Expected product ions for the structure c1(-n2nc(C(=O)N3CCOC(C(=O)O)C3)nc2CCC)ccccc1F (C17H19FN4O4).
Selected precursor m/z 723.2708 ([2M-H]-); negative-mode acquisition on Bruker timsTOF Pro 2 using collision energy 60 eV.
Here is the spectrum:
m/z Intensität
361.132 100.0
204.095 36.3
184.088 30.5
159.093 12.5
